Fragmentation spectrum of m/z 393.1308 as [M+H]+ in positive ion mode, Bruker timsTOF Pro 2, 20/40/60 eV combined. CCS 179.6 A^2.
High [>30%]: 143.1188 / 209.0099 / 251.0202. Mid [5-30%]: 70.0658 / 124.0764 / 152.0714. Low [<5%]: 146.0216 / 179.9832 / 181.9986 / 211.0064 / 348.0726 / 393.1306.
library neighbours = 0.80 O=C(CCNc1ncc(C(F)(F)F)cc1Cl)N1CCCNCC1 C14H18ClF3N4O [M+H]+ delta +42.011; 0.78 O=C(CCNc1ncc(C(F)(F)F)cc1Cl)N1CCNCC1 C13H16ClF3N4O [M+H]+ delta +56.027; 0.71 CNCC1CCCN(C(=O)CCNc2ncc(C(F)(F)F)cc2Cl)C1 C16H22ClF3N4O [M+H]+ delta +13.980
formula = C16H20ClF3N4O2
fragments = 251.0202 C9H7ClF3N2O+, 152.0714 C8H10NO2+, 143.1188 C7H15N2O+
diagnostic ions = 70.0658 = pyrrolinium (proline/pyrrolidine immonium)
groups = amide, pyridine, pyrrolidine, trifluoromethyl, aryl chloride
smiles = CN(C)C(=O)C1CCCN1C(=O)CCNc1ncc(C(F)(F)F)cc1Cl
